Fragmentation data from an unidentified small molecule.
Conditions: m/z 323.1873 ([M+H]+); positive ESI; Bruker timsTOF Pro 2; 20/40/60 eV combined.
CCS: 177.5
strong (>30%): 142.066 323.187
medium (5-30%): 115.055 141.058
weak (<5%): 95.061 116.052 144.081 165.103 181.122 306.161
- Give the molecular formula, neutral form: C19H22N4O
- Enter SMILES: Cn1cc(C2OCCCC2NCc2ccc3ncccc3c2)cn1
